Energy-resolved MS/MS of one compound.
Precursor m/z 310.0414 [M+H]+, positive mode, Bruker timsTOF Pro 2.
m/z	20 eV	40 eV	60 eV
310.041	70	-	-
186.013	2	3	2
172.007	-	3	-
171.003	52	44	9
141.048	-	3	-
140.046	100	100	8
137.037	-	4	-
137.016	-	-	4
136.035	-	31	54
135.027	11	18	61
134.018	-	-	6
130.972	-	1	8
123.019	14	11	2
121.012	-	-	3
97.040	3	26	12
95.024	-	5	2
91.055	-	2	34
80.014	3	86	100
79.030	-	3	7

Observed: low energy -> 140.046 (C5H6N3O2+) base peak; high energy -> 80.014 (C4H2NO+) base peak.
Fragments	171.003 C8H8ClS+; 140.046 C5H6N3O2+; 136.035 C8H8S+; 135.027 C8H7S+; 123.019 C5H3N2O2+; 97.040 C4H5N2O+; 80.014 C4H2NO+
Formula	C13H12ClN3O2S
Smiles	O=C(NC1CCCc2sc(Cl)cc21)c1ccc(=O)[nH]n1
Name	N-(2-chloro-4,5,6,7-tetrahydro-1-benzothiophen-4-yl)-6-oxo-1,6-dihydropyridazine-3-carboxamide
